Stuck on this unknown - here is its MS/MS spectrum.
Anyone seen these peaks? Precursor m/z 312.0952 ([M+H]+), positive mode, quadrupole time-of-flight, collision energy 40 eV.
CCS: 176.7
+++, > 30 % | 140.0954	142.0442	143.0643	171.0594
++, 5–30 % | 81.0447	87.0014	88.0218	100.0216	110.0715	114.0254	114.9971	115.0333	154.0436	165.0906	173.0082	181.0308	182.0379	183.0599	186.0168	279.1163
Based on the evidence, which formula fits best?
C12H17N5OS2
Which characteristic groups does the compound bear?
aniline nitrogen; thioether
Structure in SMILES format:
CC(C)(C)c1nnc(CSc2nnc(NC3CC3)s2)o1
